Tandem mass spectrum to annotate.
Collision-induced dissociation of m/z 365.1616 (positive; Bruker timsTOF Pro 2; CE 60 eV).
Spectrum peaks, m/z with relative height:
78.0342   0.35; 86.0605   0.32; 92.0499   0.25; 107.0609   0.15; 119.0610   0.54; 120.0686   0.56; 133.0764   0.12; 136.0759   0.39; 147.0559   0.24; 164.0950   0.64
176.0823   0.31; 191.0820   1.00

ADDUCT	[M+H]+
FORMULA	C20H20N4O3
SMILES	O=C(NCc1cc(-c2ccccc2)on1)c1ccc(N2CCOCC2)nc1
